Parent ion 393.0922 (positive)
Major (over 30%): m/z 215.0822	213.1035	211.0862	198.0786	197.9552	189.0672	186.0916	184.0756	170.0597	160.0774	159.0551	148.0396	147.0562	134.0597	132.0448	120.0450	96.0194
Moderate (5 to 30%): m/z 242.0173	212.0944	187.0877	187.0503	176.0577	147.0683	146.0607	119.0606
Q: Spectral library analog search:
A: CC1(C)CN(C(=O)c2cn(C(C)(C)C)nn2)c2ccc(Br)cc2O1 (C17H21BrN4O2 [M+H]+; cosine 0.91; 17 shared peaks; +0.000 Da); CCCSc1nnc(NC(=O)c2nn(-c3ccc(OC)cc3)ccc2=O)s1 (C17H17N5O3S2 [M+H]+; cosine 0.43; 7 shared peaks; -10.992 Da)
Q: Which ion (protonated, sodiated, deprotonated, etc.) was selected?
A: [M+H-NH3]+
Q: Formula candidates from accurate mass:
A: C10H20Cl2F3N9O (-1.3 ppm), C21H19N3O4S (+4.5 ppm), C16H26Cl2N3O3P (+6.3 ppm), C15H30Cl2FNO2S2 (+8.7 ppm); 183 CHNOPSFCl formulas within 10 ppm
Q: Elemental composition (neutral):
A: C21H19N3O4S
Q: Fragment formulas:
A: 213.1035 C13H13N2O+, 211.0862 C13H11N2O+, 186.0916 C12H12NO+, 184.0756 C12H10NO+, 170.0597 C11H8NO+, 134.0597 C8H8NO+, 132.0448 C8H6NO+, 120.0450 C7H6NO+
Q: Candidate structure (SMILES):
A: O=S(N)(=O)c1cccc(NC(=O)C2CC(=O)N(c3cccc4ccccc34)C2)c1
Q: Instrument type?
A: Bruker timsTOF Pro 2
Q: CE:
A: 60 eV
Q: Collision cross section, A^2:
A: 183.3
